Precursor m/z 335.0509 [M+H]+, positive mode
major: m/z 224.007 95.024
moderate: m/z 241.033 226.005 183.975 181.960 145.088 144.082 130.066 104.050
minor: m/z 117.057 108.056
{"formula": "C14H15BrN4O", "rdbe": "9", "smiles": "C1CC(NC(=O)c2cn[nH]c2)CN1c1ccccc1Br", "name": "N-[1-(2-bromophenyl)pyrrolidin-3-yl]-1H-pyrazole-4-carboxamide", "instrument": "Bruker timsTOF Pro 2", "collision_energy": "40 eV", "ccs": "166.9"}
